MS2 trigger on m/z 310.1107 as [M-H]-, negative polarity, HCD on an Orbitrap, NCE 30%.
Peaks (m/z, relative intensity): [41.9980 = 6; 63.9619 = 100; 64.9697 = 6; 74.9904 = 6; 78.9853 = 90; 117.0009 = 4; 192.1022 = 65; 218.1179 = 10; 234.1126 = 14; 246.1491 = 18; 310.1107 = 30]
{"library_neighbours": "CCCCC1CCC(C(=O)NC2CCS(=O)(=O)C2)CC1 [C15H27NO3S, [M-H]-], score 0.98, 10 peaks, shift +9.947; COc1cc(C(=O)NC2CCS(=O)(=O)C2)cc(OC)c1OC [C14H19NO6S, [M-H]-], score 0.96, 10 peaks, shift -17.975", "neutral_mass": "311.1191", "candidate_formulas": "C13H23F2NOS2 (-3.0 ppm), C18H18ClN3 (-3.0 ppm), C15H18FNO5 (+3.5 ppm), C15H21NO4S (-3.7 ppm); 19 CHNOPSFCl formulas within 5 ppm", "formula": "C15H21NO4S", "precursor_ion": "C15H20NO4S-", "fragments": "246.1491 C15H20NO2-, 218.1179 C13H16NO2-, 192.1022 C11H14NO2-, 78.9853 CH3O2S-, 74.9904 C2H3OS-, 64.9697 HO2S-, 63.9619 O2S-, 41.9980 CNO-", "neutral_losses": "O2S (sulfur dioxide) to 246.1491", "groups": "amide; sulfone; benzene ring", "smiles": "CCCCOc1ccc(C(=O)NC2CCS(=O)(=O)C2)cc1"}
